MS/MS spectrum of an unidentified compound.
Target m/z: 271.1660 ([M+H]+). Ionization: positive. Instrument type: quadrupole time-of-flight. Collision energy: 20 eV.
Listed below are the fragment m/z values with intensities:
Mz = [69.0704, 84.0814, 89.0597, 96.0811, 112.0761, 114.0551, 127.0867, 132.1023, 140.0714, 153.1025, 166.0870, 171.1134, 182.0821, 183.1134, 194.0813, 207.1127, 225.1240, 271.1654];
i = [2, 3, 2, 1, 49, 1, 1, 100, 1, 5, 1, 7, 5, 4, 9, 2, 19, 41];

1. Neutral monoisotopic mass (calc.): 270.1580
2. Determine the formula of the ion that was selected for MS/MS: C13H23N2O4+
3. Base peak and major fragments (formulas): 225.1240 C11H17N2O3+; 194.0813 C10H12NO3+; 183.1134 C9H15N2O2+; 182.0821 C9H12NO3+; 171.1134 C8H15N2O2+; 153.1025 C8H13N2O+; 132.1023 C6H14NO2+; 112.0761 C6H10NO+
4. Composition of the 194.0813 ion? C10H12NO3+
5. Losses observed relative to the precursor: C2H6O (ethanol) to 225.1240; C4H8O2 (C4H8O2) to 183.1134
6. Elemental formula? C13H22N2O4
7. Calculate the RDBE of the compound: 4
8. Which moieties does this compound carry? ester, amide, lactam
9. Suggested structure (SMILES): CCOC(=O)CCN(C)C(=O)C1CCCCC(=O)N1
10. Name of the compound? ethyl 3-[N-methyl-1-(7-oxoazepan-2-yl)formamido]propanoate
